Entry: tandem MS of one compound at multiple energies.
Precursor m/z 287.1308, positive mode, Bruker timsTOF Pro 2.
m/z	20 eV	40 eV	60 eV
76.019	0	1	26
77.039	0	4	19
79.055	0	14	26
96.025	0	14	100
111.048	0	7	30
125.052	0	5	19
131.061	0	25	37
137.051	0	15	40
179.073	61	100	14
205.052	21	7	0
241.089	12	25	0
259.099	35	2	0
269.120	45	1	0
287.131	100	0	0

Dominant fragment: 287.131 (C15H16FN4O+) at low energy, 96.025 (C5H3FN+) at high energy.
{"adduct": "[M+H]+", "formula": "C15H15FN4O", "smiles": "O=C(Nc1ccn(-c2ncccc2F)n1)C1CC12CCC2"}
